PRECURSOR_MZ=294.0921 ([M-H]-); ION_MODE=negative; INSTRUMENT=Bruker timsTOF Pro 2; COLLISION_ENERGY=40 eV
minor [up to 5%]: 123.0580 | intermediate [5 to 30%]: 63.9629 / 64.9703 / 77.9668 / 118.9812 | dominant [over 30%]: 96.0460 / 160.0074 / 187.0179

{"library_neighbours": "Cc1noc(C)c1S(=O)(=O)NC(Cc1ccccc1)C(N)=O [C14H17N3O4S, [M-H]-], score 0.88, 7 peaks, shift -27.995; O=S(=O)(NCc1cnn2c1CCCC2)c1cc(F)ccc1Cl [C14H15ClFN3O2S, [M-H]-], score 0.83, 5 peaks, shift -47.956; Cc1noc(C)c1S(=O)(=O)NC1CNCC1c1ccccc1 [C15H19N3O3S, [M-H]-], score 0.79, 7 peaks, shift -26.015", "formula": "C13H17N3O3S", "fragments": "187.0179 C6H7N2O3S-, 160.0074 C5H6NO3S-, 96.0460 C5H6NO-", "groups": "primary amine; sulfonamide; benzene ring", "smiles": "Cc1noc(C)c1S(=O)(=O)NCC(N)c1ccccc1"}
